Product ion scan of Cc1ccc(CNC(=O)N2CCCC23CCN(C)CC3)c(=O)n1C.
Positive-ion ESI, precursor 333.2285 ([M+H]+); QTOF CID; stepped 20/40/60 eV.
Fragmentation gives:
high (> 30 %) at m/z 136.0766 [C8H10NO+] 155.1554 [C9H19N2+].
mid (5–30 %) at m/z 95.0862 [C7H11+] 108.0814 [C7H10N+] 112.1130 [C7H14N+] 138.1289 [C9H16N+] 181.1347 [C10H17N2O+] 333.2293 [C18H29N4O2+].
low (≤ 5 %) at m/z 153.1032 [C8H13N2O+] 179.0824 [C9H11N2O2+].
